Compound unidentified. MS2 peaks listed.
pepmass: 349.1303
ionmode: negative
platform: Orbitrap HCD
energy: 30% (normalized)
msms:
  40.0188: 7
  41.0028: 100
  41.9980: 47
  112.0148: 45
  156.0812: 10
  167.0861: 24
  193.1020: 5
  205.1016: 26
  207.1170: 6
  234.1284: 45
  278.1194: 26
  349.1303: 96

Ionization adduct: [M-H]-. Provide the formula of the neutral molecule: C19H18N4O3. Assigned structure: n1[nH]c(=O)[nH]c(=O)c1C(=O)NCCC(c1ccccc1)c1ccccc1. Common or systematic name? N-(3,3-diphenylpropyl)-3,5-dioxo-2,3,4,5-tetrahydro-1,2,4-triazine-6-carboxamide.
